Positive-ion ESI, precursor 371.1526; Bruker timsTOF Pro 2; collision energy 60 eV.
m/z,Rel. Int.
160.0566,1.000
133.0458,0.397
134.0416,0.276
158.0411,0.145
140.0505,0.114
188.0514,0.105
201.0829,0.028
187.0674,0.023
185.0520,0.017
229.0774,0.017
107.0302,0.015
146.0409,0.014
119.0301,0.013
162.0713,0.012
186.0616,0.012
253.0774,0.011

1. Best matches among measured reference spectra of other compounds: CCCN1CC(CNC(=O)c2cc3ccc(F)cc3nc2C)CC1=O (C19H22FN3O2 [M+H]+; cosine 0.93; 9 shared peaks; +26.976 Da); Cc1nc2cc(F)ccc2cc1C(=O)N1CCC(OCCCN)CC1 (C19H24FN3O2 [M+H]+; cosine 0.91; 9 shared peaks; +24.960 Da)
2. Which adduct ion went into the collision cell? [M+H]+
3. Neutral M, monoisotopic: 370.1441
4. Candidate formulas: C19H19FN4O3 (+3.3 ppm), C17H21F3N4S (+3.8 ppm), C15H23F4N2O2P (+5.4 ppm), C22H26OS2 (+7.6 ppm); 88 CHNOPSFCl formulas within 10 ppm
5. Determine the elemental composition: C19H19FN4O3
6. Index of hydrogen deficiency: 12
7. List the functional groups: amide, methoxy, benzene ring, pyridine, pyrrolidine, aryl fluoride
8. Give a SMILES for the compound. COC1CC(c2nnc(C)o2)N(C(=O)c2cc3ccc(F)cc3nc2C)C1
